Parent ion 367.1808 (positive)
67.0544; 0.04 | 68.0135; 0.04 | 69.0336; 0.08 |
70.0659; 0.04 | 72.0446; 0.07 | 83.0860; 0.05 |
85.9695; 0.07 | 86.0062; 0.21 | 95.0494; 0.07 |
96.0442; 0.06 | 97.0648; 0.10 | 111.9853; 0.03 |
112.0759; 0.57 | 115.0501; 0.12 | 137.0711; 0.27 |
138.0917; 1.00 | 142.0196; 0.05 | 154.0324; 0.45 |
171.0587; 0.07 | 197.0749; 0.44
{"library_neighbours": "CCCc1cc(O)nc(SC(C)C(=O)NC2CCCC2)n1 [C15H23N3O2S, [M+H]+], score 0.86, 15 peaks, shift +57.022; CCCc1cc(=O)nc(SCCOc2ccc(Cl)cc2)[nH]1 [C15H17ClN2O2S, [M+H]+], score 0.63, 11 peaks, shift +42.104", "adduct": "[M+H]+", "formula": "C17H26N4O3S", "fragments": "197.0749 C9H13N2OS+; 154.0324 C7H8NOS+; 112.0759 C6H10NO+", "groups": "amide; imide; urea; thioether; pyrimidine", "smiles": "C(=O)(NC(=O)C(C)Sc1nc(O)cc(CCC)n1)NC1CCCCC1", "instrument": "Bruker timsTOF Pro 2", "collision_energy": "60 eV", "ccs": "193.2"}
